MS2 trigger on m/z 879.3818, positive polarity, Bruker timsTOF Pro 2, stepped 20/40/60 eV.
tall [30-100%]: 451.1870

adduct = [2M+Na]+
formula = C24H24N6O2
